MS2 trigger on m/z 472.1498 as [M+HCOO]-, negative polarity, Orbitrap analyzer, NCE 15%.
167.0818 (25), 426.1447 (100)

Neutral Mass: 427.1519
Formula: C20H21F4N3O3
Groups: urea; benzene ring; trifluoromethyl; aryl fluoride
Smiles: O=C(NCC1(c2cc(F)cc(C(F)(F)F)c2)CC1)Nc1cc(C2CCOCC2)on1
